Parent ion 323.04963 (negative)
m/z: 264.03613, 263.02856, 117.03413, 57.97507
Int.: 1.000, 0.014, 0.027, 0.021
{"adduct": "[M-H]-", "candidate_formulas": "C17H12N2O3S (+0.1 ppm), C15H6F2N6O (-0.6 ppm), C15H14FO5P (+1.9 ppm); 46 CHNOPSFCl formulas within 5 ppm", "formula": "C17H12N2O3S", "fragments": "264.03613 C15H8N2OS-", "smiles": "COc1ccc2c(c1)sc1nc(O)c(-c3ccccc3)c(=O)n12", "instrument": "Orbitrap ID-X", "collision_energy": "60% (normalized)"}
